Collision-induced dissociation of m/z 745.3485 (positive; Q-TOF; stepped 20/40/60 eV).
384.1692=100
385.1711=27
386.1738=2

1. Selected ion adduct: [2M+Na]+
2. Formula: C19H24FN3O3
3. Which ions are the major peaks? 384.1692 C19H24FN3NaO3+
